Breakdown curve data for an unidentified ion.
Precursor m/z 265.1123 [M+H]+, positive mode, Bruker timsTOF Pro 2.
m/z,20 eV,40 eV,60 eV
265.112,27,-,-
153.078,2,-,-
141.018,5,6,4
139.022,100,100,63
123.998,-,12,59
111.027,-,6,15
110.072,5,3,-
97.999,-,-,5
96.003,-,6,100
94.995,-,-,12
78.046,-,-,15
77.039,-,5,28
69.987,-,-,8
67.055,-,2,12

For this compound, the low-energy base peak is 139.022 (C7H7OS+) and the high-energy base peak is 96.003 (C5H4S+).
Fragments: 139.022 C7H7OS+; 111.027 C6H7S+; 96.003 C5H4S+; 94.995 C5H3S+
Formula: C12H16N4OS
Smiles: CCc1ccc(C(=O)NCc2nncn2CC)s1
